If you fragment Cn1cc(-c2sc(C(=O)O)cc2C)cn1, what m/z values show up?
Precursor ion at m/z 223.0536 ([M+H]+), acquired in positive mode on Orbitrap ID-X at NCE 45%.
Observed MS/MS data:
high, >30%: 42.0337,94.0649,111.0261,118.0649,136.0214,137.0292,138.0370,145.0758,146.0836,150.0370,164.0402 [C8H8N2S+],177.0481 [C9H9N2S+],178.0559 [C9H10N2S+]
mid, 5-30%: 105.0570,163.0324 [C8H7N2S+],223.0536 [C10H11N2O2S+]
